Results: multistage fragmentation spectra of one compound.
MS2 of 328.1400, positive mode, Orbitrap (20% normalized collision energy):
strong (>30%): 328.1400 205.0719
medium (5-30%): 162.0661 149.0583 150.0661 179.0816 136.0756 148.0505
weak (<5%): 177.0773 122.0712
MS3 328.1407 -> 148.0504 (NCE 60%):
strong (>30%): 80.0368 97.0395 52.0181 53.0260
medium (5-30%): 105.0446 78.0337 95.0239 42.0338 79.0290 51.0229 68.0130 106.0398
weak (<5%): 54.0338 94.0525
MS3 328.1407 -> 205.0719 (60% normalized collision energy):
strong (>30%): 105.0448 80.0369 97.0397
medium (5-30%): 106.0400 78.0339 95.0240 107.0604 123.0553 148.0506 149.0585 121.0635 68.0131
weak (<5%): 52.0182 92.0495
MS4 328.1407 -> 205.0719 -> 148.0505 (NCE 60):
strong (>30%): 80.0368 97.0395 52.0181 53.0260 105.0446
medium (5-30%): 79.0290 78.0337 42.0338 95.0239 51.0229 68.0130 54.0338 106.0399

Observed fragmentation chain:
C16H18N5O3+ -(C9H12N2O2)-> C7H6N3O+
C16H18N5O3+ -(C7H9NO)-> C9H9N4O2+ -(C2H3NO)-> C7H6N3O+
What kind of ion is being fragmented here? [M+H]+. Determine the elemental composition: C16H17N5O3. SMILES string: CC1(c2cnccn2)NC(=O)N(Cc2noc3c2CCCC3)C1=O.
